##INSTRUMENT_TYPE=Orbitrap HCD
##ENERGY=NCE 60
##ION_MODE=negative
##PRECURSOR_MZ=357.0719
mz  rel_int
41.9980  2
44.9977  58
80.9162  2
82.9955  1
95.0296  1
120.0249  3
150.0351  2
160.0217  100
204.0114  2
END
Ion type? [M+HCOO]-. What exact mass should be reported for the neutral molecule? 312.0733. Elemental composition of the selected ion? C18H14FN2O3S-. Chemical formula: C17H13FN2OS. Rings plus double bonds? 12. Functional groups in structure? amide, benzene ring, pyridine, thiophene, aryl fluoride. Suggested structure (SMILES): O=C(NCc1ccc(F)cc1)c1ccc(-c2ccsc2)nc1. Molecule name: N-[(4-FLUOROPHENYL)METHYL]-6-(THIOPHEN-3-YL)PYRIDINE-3-CARBOXAMIDE.
